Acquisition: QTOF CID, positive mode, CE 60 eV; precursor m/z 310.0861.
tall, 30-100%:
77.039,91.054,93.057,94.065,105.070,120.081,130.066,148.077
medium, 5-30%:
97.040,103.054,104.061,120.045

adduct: [M+H]+
formula: C13H15N3O4S
smiles: c1(C)nc(CS(=O)(=O)C(C)C(=O)Nc2ccccc2)no1
